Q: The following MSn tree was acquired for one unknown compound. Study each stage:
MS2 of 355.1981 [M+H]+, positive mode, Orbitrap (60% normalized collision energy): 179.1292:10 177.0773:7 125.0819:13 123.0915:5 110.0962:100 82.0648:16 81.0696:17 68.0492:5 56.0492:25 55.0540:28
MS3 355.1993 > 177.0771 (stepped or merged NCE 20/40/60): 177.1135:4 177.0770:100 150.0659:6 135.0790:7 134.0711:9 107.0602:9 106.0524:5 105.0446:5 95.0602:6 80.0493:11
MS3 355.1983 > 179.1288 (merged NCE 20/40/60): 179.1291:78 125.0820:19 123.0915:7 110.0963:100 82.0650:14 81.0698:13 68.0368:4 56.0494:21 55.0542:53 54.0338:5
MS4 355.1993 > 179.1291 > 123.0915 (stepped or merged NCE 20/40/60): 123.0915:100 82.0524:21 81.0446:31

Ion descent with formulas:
C17H23N8O+ -(C9H14N4)-> C8H9N4O+
C17H23N8O+ -(C8H8N4O)-> C9H15N4+ -(C2H4N2)-> C7H11N2+
1. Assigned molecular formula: C17H22N8O
2. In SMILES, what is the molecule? Cn1cc(-c2cnc(OC3CCN(CCn4nccn4)CC3)nc2)cn1
3. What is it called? 5-(1-methyl-1H-pyrazol-4-yl)-2-({1-[2-(2H-1,2,3-triazol-2-yl)ethyl]piperidin-4-yl}oxy)pyrimidine
